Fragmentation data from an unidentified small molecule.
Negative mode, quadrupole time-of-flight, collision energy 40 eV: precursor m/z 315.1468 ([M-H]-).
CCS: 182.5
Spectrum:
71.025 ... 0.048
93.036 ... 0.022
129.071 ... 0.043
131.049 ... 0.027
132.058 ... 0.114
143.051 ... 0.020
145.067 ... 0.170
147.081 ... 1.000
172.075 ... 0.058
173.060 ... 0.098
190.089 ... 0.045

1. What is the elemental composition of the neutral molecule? C16H20N4O3
2. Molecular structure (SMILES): CN(C)c1noc(CNC(=O)CC2CCOc3ccccc32)n1
